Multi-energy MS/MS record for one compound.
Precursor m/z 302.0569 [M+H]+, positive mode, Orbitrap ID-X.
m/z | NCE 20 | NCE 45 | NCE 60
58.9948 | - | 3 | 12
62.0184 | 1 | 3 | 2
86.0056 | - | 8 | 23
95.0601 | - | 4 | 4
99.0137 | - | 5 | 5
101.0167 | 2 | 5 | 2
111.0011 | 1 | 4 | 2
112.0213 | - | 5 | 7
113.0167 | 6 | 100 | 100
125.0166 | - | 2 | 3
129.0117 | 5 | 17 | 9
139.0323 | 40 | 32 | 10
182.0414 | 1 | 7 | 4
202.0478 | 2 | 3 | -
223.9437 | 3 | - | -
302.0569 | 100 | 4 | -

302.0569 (C12H11F3N3OS+) is most intense at low collision energy but is overtaken by 113.0167 (C4H5N2S+) at high collision energy.
Key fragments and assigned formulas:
139.0323 C6H7N2S+; 113.0167 C4H5N2S+; 86.0056 C3H4NS+
Based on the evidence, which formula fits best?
C12H10F3N3OS
SMILES:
FC(F)(F)c1cc(OC2CN(c3nccs3)C2)ccn1
